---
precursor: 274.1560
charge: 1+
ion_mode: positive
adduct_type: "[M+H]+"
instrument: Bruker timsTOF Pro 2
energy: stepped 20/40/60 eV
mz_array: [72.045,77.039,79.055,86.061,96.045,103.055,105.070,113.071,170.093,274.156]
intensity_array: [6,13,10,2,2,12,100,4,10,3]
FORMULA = C15H19N3O2
SMILES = Cc1noc(C)c1NC(=O)N(C)C(C)c1ccccc1
